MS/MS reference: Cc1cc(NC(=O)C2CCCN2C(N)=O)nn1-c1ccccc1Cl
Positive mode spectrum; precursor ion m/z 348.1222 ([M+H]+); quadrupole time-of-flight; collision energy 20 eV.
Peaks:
113.071 / 5
141.066 / 2
208.064 / 100
234.044 / 2
287.107 / 2
303.101 / 4
305.117 / 81
331.096 / 15
348.123 / 22
